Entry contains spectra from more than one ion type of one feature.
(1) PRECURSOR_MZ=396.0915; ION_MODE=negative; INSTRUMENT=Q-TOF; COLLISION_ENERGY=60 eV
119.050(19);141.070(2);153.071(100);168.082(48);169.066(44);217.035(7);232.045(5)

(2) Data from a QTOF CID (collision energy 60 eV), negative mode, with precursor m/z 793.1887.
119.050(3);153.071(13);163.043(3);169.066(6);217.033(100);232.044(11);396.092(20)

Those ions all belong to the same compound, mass 397.0988 from 396.0915 as [M-H]-; 397.0980 from 793.1887 as [2M-H]-.
What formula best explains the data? C21H19NO5S
Main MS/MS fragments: from the [M-H]- precursor, 232.045 C12H10NO2S-, 153.071 C12H9-, 119.050 C8H7O-
Elucidated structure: C(c1ccc(O)cc1)C(NS(=O)(=O)c1ccc(-c2ccccc2)cc1)C(=O)O
Which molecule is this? (2R)-2-{[1,1'-biphenyl]-4-sulfonamido}-3-(4-hydroxyphenyl)propanoic acid
